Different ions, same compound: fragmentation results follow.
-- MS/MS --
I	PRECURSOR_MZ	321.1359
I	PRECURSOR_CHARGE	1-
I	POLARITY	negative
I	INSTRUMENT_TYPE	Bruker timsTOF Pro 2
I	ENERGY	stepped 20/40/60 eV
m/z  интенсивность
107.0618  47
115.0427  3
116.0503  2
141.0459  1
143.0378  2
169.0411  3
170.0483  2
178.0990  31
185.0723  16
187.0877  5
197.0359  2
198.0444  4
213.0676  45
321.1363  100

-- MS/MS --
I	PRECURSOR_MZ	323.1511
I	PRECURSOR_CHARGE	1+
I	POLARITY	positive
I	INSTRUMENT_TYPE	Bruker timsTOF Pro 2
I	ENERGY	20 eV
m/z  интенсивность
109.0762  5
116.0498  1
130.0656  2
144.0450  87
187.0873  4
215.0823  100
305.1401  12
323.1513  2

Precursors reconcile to 322.1432 from 321.1359 as [M-H]-, 322.1438 from 323.1511 as [M+H]+.
- Formula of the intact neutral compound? C18H18N4O2
- Which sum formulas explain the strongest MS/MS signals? from the [M-H]- precursor, 213.0676 C12H9N2O2-; 187.0877 C11H11N2O-; 185.0723 C11H9N2O-; 178.0990 C9H12N3O-; 107.0618 C6H7N2-
- Resolved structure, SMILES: Cc1cccc(NC(=O)CN(C)C(=O)c2ccc3cc[nH]c3c2)n1
